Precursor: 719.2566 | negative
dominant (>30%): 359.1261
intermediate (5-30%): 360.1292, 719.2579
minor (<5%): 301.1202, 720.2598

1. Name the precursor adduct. [2M-H]-
2. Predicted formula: C18H20N2O6
3. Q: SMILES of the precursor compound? C(=O)(NC1(c2cc(C)no2)CCOCC1)c1ccc(OCC(=O)O)cc1
4. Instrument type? Bruker timsTOF Pro 2
5. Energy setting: 20 eV
6. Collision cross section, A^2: 249.4
